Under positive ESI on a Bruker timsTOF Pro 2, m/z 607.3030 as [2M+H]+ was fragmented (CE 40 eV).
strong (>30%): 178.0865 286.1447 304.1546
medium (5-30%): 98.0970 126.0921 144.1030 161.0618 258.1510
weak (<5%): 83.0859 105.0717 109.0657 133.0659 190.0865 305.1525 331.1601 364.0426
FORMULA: C17H21NO4
FRAGMENTS: 304.1546 C17H22NO4+, 286.1447 C17H20NO3+, 178.0865 C10H12NO2+, 126.0921 C7H12NO+, 98.0970 C6H12N+
SMILES: O=C(O)C(CNC(=O)C1COc2ccccc2C1)CC1CC1
NAME: 2-(cyclopropylmethyl)-3-[(3,4-dihydro-2H-1-benzopyran-3-yl)formamido]propanoic acid
